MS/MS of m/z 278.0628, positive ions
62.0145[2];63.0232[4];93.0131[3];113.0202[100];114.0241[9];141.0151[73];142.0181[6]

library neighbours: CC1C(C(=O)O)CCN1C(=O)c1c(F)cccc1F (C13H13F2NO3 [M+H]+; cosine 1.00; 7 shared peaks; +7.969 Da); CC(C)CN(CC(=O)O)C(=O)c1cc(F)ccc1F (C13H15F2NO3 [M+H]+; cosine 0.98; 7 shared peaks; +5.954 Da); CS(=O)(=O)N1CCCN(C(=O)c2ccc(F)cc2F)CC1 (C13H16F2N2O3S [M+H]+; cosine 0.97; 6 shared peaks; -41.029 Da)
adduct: [M+H]+
neutral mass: 277.0550
candidate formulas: C9H15N3O3S2 (+0.1 ppm), C14H9F2NO3 (+1.7 ppm), C17H11NOS (-2.2 ppm); 42 CHNOPSFCl formulas within 10 ppm
formula: C14H9F2NO3
smiles: O=C(O)c1ccc(NC(=O)c2c(F)cccc2F)cc1
name: 4-(2,6-difluorobenzamido)benzoic acid
instrument: Bruker timsTOF Pro 2
collision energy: 60 eV
ccs: 156.9
